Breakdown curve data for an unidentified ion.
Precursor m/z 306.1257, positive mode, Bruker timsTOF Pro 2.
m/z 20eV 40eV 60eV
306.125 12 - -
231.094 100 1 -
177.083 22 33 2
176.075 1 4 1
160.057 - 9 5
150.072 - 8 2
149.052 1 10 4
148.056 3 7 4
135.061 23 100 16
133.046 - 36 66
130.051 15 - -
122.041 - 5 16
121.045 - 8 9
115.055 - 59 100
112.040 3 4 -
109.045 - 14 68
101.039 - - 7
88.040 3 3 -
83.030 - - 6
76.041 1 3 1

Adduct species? [M+H]+. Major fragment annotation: 231.094 C13H12FN2O+; 177.083 C10H10FN2+; 135.061 C9H8F+; 133.046 C9H6F+; 109.045 C7H6F+. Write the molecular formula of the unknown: C15H16FN3O3. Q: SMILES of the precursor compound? O=C(CO)NCCc1nc(C2(c3ccccc3F)CC2)no1.
